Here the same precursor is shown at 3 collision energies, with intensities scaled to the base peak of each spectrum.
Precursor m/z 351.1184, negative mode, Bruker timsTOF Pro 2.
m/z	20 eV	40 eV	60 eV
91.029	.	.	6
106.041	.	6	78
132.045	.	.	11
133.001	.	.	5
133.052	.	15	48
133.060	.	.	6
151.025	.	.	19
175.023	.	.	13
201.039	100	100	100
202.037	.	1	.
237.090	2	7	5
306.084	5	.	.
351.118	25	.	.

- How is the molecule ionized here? [M-H]-
- Provide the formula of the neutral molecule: C15H15F3N6O
- Suggested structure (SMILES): Cc1cc(N(CCO)Cc2cccnc2)n2nc(C(F)(F)F)nc2n1
